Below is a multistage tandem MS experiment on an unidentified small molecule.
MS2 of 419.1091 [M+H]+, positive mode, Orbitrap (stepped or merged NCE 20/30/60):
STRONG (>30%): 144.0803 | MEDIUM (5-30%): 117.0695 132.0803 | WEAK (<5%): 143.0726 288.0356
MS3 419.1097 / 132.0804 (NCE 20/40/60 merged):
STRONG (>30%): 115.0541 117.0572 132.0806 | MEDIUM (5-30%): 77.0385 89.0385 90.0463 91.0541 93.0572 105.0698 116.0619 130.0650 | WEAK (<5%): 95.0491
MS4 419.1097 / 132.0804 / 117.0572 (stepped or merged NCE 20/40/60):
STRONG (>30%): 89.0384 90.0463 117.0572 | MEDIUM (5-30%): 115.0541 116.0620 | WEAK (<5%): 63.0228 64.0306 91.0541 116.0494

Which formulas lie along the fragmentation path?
C20H23N2O4S2+, minus C11H13NO4S2 gives C9H10N+, minus CH3 gives C8H7N+
Formula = C20H22N2O4S2
Smiles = O=S1(=O)CC(NCCc2c[nH]c3ccccc23)C(S(=O)(=O)c2ccccc2)C1
